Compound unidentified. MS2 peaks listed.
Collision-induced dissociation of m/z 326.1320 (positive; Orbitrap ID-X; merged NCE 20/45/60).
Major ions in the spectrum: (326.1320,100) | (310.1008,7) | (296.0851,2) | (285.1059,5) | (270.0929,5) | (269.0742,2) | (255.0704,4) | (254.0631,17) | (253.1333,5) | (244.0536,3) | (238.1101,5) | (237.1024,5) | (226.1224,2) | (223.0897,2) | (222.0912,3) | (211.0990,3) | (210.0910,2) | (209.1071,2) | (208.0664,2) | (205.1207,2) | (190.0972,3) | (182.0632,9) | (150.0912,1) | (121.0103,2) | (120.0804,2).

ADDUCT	[M+H]+
FORMULA	C18H19N3OS
SMILES	c1(-c2ncc(C)c(OC)c2C)sc(NC)nc1-c1ccccc1
